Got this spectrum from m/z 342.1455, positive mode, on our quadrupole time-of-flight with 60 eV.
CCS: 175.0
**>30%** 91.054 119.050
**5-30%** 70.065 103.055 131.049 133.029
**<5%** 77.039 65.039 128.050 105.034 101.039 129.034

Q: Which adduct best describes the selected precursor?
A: [M+H]+
Q: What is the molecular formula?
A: C18H19N3O4
Q: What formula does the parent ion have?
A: C18H20N3O4+
Q: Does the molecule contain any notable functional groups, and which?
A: lactone, amide, benzene ring, pyrrolidine
Q: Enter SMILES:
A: c12ccccc1C(=O)OC(C(=O)N1CCCC1c1noc(CC)n1)C2
